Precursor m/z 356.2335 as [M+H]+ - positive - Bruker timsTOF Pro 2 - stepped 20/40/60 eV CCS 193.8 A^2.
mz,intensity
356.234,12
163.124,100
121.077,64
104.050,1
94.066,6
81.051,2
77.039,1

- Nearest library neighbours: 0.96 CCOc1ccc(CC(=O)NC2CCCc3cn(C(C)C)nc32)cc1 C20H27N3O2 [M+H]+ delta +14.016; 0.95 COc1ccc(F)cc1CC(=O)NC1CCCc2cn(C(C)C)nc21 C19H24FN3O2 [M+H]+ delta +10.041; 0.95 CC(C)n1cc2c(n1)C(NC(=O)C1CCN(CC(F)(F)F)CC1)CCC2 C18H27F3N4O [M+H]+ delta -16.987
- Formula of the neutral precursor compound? C21H29N3O2
- Main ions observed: 163.124 C10H15N2+, 121.077 C7H9N2+, 94.066 C6H8N+
- Functional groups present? amide, benzene ring, pyrazole
- Identify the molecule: N-[2-(propan-2-yl)-4,5,6,7-tetrahydro-2H-indazol-7-yl]-2-[3-(propan-2-yloxy)phenyl]acetamide
- Candidate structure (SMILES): CC(C)Oc1cccc(CC(=O)NC2CCCc3cn(C(C)C)nc32)c1
